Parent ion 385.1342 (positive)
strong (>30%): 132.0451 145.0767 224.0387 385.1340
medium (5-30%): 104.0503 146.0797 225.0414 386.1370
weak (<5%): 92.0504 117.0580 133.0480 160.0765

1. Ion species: [M+H]+
2. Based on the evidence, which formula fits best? C19H20N4O3S
3. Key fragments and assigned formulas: 224.0387 C10H10NO3S+; 145.0767 C9H9N2+; 132.0451 C8H6NO+; 104.0503 C7H6N+; 92.0504 C6H6N+
4. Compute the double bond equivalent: 12
5. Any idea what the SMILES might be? O=C(NCCc1nc2ccccc2[nH]1)c1ccc(N2CCCS2(=O)=O)cc1
6. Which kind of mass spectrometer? Bruker timsTOF Pro 2
7. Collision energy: 20/40/60 eV combined
